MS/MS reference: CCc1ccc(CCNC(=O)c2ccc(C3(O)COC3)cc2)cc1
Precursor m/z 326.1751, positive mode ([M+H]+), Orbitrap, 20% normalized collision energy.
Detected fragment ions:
intense [over 30%]: 177.0545 [C10H9O3+]
moderate [5 to 30%]: 91.0541 [C7H7+],133.1010 [C10H13+],147.0439 [C9H7O2+],296.1643 [C19H22NO2+],326.1746 [C20H24NO3+]
